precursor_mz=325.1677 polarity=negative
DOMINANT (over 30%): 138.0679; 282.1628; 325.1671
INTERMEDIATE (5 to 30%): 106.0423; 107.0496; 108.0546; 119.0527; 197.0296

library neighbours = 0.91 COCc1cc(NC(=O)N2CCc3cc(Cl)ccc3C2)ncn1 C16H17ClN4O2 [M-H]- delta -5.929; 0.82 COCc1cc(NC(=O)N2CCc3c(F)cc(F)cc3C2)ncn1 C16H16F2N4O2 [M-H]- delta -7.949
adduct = [M-H]-
neutral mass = 326.1743
formula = C18H22N4O2
precursor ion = C18H21N4O2-
groups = methoxy, urea, benzene ring, pyrimidine
smiles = COCc1cc(NC(=O)N2CCc3c(C)cc(C)cc3C2)ncn1
instrument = Bruker timsTOF Pro 2
collision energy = 20/40/60 eV combined
ccs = 190.7
